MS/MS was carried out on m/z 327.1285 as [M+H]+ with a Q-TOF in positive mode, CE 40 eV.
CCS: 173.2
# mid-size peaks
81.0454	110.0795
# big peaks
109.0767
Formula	C17H18N4OS
Fragments	109.0767 C6H9N2+, 81.0454 C4H5N2+
Smiles	CCn1ccnc1CSc1nc(=O)c(C)c(-c2ccccc2)[nH]1
